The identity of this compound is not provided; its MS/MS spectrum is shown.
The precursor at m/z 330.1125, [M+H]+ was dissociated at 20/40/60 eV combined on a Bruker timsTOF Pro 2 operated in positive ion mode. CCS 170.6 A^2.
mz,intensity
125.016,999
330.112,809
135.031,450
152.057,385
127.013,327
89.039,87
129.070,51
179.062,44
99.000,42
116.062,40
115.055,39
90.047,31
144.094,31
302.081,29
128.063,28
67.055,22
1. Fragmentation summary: 179.062 C11H12Cl+; 152.057 C5H6N5O+; 135.031 C5H3N4O+; 129.070 C10H9+; 125.016 C7H6Cl+; 116.062 C9H8+; 115.055 C9H7+; 89.039 C7H5+
2. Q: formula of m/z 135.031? C5H3N4O+
3. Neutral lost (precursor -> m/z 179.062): C5H5N5O
4. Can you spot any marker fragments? 125.016 = chlorobenzyl
5. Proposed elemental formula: C16H16ClN5O
6. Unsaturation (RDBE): 11
7. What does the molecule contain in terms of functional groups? benzene ring, pyrazole, pyrimidine, aryl chloride
8. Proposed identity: 6-({[1-(3-chlorophenyl)cyclobutyl]methyl}amino)-1H,4H,7H-pyrazolo[3,4-d]pyrimidin-4-one
9. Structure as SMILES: O=c1nc(NCC2(c3cccc(Cl)c3)CCC2)[nH]c2[nH]ncc12
